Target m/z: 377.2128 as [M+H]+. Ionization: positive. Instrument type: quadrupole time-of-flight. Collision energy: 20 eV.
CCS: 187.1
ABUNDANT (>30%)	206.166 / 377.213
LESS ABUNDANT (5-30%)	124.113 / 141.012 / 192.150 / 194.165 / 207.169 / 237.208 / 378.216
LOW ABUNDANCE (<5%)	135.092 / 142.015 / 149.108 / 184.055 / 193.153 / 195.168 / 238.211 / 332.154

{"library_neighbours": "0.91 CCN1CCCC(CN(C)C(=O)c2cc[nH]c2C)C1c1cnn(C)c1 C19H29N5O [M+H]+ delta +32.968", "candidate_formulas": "C13H23F3N10 (-1.1 ppm), C18H28N6OS (+2.6 ppm), C14H28N6O6 (-4.0 ppm), C20H29ClN4O (+6.7 ppm), C11H29FN6O7 (-7.0 ppm); 49 CHNOPSFCl formulas within 10 ppm", "formula": "C18H28N6OS", "smiles": "CCN1CCCC(CN(C)C(=O)NCc2cscn2)C1c1cnn(C)c1"}
